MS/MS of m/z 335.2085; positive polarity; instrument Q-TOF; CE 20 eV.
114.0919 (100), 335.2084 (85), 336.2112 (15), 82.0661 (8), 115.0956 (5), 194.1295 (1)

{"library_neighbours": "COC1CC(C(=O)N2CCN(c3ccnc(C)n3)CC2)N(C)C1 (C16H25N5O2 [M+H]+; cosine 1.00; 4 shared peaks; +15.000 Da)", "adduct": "[M+H]+", "candidate_formulas": "C17H26N4O3 (+2.2 ppm), C15H31N2O4P (-2.8 ppm), C15H28F2N4S (+2.8 ppm); 20 CHNOPSFCl formulas within 10 ppm", "formula": "C17H26N4O3", "smiles": "COc1ccnc(N2CCN(C(=O)C3CC(OC)CN3C)CC2)c1"}
